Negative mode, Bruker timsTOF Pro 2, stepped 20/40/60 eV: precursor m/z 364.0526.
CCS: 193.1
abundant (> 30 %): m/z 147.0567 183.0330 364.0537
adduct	[M-H]-
neutral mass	365.0601
candidate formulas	C16H16ClN3O3S (-0.6 ppm), C23H12NO2P (-1.9 ppm), C14H21ClNO4PS (-5.1 ppm), C14H12F5N3OS (-6.2 ppm), C14H9F2N5O5 (+7.4 ppm); 131 CHNOPSFCl formulas within 10 ppm
formula	C16H16ClN3O3S
precursor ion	C16H15ClN3O3S-
fragments	183.0330 C8H8ClN2O-, 147.0567 C8H7N2O-
smiles	CC(=O)Nc1ccc(NC(=O)C(=O)NC(C)c2cccs2)cc1Cl
